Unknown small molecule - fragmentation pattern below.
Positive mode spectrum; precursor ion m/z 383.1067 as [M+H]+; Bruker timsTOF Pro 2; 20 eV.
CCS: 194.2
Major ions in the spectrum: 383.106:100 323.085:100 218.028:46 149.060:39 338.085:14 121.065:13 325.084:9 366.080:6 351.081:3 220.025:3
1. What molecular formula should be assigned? C20H18N2O4S
2. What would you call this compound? methyl 2-{[2-(2-methoxyphenyl)-1,3-thiazol-4-yl]formamido}-2-phenylacetate
3. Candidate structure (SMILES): O=C(OC)C(NC(=O)c1csc(-c2ccccc2OC)n1)c1ccccc1
